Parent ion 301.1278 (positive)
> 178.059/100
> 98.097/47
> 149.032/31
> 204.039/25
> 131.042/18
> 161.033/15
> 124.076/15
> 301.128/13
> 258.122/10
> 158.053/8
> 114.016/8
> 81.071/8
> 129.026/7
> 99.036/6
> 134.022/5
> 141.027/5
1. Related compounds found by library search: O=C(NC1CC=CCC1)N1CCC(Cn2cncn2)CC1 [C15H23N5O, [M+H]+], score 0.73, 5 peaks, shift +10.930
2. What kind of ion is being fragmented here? [M+H-CH3OH]+
3. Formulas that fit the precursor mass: C14H19F3N4O2 (+2.2 ppm), C12H16N10O2 (+2.9 ppm), C10H26FN4O3PS (+6.1 ppm), C9H17F5N8 (-8.7 ppm); 50 CHNOPSFCl formulas within 10 ppm
4. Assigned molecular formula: C14H19F3N4O2
5. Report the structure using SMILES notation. c1cnc(CNC(=O)NCC(C)(OC)C2CC2)nc1C(F)(F)F
6. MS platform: Bruker timsTOF Pro 2
7. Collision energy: stepped 20/40/60 eV
8. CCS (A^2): 162.6
